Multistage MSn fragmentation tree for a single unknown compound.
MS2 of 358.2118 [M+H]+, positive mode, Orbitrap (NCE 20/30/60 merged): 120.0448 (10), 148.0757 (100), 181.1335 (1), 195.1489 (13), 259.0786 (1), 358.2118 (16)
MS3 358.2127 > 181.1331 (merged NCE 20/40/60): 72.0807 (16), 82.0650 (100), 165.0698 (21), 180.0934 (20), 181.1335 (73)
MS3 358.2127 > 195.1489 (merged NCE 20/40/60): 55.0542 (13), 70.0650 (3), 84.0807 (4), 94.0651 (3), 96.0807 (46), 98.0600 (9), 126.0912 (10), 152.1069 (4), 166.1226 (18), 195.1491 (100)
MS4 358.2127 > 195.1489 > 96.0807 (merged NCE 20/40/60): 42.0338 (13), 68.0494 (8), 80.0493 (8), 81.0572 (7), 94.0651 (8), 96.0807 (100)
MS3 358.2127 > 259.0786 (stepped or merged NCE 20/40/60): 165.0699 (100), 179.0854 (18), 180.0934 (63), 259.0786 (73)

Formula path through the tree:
C20H28N3O3+ -(C10H11NO2)-> C10H17N2O+
C20H28N3O3+ -(C9H9NO2)-> C11H19N2O+ -(C5H9NO)-> C6H10N+
{"formula": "C20H27N3O3", "smiles": "O=C(CN1CCOc2ccccc21)N1CCC(C(=O)N2CCCC2)CC1"}
